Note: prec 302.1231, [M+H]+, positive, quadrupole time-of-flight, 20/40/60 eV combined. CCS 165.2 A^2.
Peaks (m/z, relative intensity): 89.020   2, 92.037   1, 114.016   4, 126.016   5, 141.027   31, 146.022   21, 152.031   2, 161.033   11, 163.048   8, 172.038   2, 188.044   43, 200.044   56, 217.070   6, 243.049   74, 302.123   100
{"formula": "C12H14F3N5O", "smiles": "CC(C)NC(=O)NCc1nnc2ccc(C(F)(F)F)cn12", "name": "3-(propan-2-yl)-1-{[6-(trifluoromethyl)-[1,2,4]triazolo[4,3-a]pyridin-3-yl]methyl}urea"}
